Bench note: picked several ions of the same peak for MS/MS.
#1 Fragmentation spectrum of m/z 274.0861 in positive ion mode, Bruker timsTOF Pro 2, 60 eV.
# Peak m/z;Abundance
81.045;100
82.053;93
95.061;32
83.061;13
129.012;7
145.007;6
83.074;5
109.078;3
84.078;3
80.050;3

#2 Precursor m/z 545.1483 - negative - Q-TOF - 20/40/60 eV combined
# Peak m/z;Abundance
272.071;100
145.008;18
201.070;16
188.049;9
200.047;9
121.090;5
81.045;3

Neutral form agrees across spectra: 273.0788 from 274.0861 as [M+H]+, 273.0778 from 545.1483 as [2M-H]-.
formula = C10H15N3O4S
fragments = from the [M+H]+ precursor, 145.007 C4H5N2O2S+, 129.012 C4H5N2OS+, 83.061 C4H7N2+, 82.053 C4H6N2+, 81.045 C4H5N2+
smiles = c1c(S(=O)(=O)N(CC)C2(C(=O)O)CC2)cnn1C
